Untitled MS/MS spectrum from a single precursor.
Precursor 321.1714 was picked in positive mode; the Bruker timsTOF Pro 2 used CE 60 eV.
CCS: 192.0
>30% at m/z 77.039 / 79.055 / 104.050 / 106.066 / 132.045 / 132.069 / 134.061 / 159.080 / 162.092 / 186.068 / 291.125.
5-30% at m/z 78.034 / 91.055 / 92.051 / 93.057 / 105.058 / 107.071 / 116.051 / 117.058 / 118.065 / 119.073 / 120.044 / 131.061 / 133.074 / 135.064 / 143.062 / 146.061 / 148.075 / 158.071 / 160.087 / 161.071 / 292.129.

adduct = [M+H]+
neutral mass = 320.1637
fragments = 291.125 C17H15N4O+; 134.061 C8H8NO+; 132.045 C8H6NO+
diagnostic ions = 77.039 = phenyl
formula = C19H20N4O
rdbe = 12
smiles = CCN(C)c1ccc(C(=O)Nc2cccc(-n3ccnc3)c2)cc1
